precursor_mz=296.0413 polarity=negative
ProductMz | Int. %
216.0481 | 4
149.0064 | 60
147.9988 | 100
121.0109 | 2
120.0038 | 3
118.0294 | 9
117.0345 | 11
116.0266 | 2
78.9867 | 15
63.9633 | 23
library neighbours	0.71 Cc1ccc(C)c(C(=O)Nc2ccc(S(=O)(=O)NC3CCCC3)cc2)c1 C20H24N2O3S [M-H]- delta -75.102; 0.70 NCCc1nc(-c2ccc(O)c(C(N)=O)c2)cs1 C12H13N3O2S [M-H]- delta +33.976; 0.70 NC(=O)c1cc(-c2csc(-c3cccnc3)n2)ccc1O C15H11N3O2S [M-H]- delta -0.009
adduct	[M-H]-
formula	C13H15NO3S2
smiles	c1(-c2ccc(O)cc2)csc(C(C)(C)S(C)(=O)=O)n1
name	4-[2-(2-methanesulfonylpropan-2-yl)-1,3-thiazol-4-yl]phenol
instrument	Bruker timsTOF Pro 2
collision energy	60 eV
ccs	172.3
